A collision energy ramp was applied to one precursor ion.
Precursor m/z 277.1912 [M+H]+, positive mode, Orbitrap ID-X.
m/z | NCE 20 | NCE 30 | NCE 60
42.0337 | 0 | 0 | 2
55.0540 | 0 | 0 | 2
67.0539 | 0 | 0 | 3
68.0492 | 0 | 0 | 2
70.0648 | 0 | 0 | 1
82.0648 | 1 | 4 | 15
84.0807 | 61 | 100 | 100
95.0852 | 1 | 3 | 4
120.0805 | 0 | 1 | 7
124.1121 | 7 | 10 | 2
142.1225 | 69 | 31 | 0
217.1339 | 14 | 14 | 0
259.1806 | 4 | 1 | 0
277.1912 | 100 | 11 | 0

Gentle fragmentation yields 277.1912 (C16H25N2O2+) as the main ion, while stronger fragmentation makes 84.0807 (C5H10N+) the main ion.
Fragmentation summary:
217.1339 C13H17N2O+, 142.1225 C8H16NO+, 84.0807 C5H10N+, 82.0648 C5H8N+
Formula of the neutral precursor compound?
C16H24N2O2
Suggested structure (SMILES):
Cc1ccccc1NC(=O)CN1CCCC1CC(C)O
Record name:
2-[2-(2-hydroxypropyl)pyrrolidin-1-yl]-N-(2-methylphenyl)acetamide
